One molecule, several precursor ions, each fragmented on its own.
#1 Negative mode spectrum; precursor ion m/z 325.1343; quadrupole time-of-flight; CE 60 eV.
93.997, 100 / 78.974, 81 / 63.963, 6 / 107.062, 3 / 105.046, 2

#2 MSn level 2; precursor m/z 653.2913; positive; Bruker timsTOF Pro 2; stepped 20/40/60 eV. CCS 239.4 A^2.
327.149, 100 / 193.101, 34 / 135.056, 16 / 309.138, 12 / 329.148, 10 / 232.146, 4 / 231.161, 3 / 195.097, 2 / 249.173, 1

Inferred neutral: 326.1416 from 325.1343 as [M-H]-; 326.1420 from 653.2913 as [2M+H]+
What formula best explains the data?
C14H22N4O3S
Propose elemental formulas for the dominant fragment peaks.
from the [M-H]- precursor, 93.997 CH4NO2S-, 78.974 HNO2S-, 63.963 O2S-
Best-matching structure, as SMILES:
CS(=O)(=O)NCC1CCCCN1C(=O)c1n[nH]c2c1CCC2
